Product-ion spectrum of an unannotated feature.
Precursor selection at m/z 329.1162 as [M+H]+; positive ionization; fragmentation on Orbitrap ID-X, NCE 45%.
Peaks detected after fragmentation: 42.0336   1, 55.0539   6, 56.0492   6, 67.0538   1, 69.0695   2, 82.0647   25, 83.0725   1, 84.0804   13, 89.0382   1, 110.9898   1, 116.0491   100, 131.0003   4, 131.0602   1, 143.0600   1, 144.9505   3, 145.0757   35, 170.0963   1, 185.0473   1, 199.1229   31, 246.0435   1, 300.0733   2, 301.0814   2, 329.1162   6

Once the [M+H]+ adduct is accounted for, M = 329.1162 - 1.0073 = 328.1089 Da.
Of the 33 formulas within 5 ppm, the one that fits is C17H17ClN4O (-0.5 ppm, RDBE 11).
Explaining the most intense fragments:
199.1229 C13H15N2+, loss of C4H3ClN2O
145.0757 C9H9N2+, loss of C8H9ClN2O
131.0003 C4H4ClN2O+, loss of C13H14N2
116.0491 C8H6N+, loss of C9H12ClN3O
84.0804 C5H10N+, loss of C12H8ClN3O; tetrahydropyridinium (piperidine type)
82.0647 C5H8N+, loss of C12H10ClN3O
56.0492 C3H6N+, loss of C14H12ClN3O
55.0539 C4H7+, loss of C13H11ClN4O
Cleavage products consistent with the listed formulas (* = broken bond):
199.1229 *C1CCN(Cc2cccc(C#N)c2)CC1
131.0003 *Oc1ncc(Cl)cn1
116.0491 *Cc1cccc(C#N)c1
84.0804 *C1CCN(*)CC1
Verdict: N#Cc1cccc(CN2CCC(Oc3ncc(Cl)cn3)CC2)c1 (formula C17H17ClN4O).
